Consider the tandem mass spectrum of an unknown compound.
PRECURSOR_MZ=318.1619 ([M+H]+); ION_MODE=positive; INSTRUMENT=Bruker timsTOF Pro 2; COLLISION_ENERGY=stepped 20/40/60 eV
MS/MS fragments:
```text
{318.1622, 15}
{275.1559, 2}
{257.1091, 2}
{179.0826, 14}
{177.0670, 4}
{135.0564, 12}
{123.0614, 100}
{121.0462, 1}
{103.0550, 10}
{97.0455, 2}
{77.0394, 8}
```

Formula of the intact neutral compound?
C17H20FN3O2
Annotated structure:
c1cc(F)c(CNC(=O)c2n[nH]c3c2CC(C)OC3C)cc1C
